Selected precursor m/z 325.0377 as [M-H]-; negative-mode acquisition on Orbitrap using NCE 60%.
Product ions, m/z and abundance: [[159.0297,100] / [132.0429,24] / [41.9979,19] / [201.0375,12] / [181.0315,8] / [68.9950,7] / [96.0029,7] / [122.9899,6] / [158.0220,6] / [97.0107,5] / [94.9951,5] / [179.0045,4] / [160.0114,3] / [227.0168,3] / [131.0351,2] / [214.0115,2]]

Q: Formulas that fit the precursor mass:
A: C13H9F3N4OS (+0.2 ppm), C15H13ClF2N2S (-1.9 ppm), C17H14Cl2F2 (+2.8 ppm), C9H18Cl2F2N2O2S (+4.8 ppm); 50 CHNOPSFCl formulas within 5 ppm
Q: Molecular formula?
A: C13H9F3N4OS
Q: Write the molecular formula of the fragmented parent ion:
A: C13H8F3N4OS-
Q: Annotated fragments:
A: 41.9979 CNO-
Q: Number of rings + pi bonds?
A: 10
Q: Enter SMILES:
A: O=C(Cc1cccs1)Nc1cnc2cc(C(F)(F)F)nn2c1
